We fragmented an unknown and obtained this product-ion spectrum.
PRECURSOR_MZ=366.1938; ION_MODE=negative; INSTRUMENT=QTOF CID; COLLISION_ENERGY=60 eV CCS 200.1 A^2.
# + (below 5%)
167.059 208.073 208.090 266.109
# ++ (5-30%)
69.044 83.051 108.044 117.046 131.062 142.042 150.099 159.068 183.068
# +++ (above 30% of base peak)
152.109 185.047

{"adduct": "[M-H]-", "precursor_ion": "C20H24N5O2-", "fragments": "185.047 C9H5N4O-; 159.068 C8H7N4-; 152.109 C9H14NO-", "formula": "C20H25N5O2", "smiles": "c1(-c2nncn2CC)cccc(NC(=O)c2ccc(CN(CC)CC)o2)c1"}
